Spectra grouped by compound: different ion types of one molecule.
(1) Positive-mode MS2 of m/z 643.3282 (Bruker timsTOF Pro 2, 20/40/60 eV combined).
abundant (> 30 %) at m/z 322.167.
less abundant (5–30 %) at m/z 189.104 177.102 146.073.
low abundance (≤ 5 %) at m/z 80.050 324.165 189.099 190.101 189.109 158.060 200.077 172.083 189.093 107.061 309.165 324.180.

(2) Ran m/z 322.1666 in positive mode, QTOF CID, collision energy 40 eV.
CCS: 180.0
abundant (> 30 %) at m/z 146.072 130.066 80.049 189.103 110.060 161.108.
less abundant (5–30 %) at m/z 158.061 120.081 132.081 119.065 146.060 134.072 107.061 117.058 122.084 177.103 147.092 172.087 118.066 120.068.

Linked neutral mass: 321.1605 from 643.3282 as [2M+H]+, 321.1593 from 322.1666 as [M+H]+
FORMULA	C18H19N5O
FRAGMENTS	from the [2M+H]+ precursor, 322.167 C18H20N5O+; 177.102 C10H13N2O+; 146.073 C8H8N3+; 80.050 C5H6N+
SMILES	Cc1ccnc(NCC2CC(=O)N(C)C2c2ccncc2)c1C#N
